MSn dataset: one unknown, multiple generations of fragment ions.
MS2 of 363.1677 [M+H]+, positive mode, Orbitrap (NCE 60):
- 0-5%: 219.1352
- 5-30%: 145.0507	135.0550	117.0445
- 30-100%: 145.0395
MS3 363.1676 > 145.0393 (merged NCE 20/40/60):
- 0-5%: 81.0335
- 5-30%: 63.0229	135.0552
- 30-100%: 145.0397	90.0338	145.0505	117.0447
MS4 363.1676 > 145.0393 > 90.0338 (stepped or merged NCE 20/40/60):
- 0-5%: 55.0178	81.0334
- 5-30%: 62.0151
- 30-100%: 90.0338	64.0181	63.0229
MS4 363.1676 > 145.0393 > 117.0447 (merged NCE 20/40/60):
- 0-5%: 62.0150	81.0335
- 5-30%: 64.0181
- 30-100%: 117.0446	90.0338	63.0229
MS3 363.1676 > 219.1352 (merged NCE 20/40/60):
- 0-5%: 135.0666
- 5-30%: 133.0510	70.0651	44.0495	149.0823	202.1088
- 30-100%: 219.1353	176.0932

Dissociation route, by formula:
C18H19N8O+ -(C10H14N6)-> C8H5N2O+ -(C2HNO)-> C6H4N+
C18H19N8O+ -(C10H14N6)-> C8H5N2O+ -(CO)-> C7H5N2+
C18H19N8O+ -(C8H4N2O)-> C10H15N6+
Neutral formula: C18H18N8O. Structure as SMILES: Cn1ncc2c(N3CCN(C(=O)c4ccc5nc[nH]c5c4)CC3)ncnc21.
